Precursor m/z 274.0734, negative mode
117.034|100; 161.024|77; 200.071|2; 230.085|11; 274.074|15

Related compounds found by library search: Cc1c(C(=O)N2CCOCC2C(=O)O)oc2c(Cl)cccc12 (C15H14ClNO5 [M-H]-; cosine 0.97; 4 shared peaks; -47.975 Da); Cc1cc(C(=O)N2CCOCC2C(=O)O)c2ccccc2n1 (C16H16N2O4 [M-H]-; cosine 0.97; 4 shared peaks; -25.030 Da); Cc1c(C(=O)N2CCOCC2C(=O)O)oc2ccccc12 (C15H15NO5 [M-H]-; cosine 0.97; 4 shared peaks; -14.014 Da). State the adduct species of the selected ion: [M-H]-. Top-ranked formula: C14H13NO5. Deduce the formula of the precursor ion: C14H12NO5-. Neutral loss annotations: CO2 (carbon dioxide) to 230.085. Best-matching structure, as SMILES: O=C(O)C1COCCN1C(=O)c1cc2ccccc2o1. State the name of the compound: 4-(1-benzofuran-2-carbonyl)morpholine-3-carboxylic acid. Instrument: Bruker timsTOF Pro 2. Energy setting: 20 eV. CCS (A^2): 234.2.
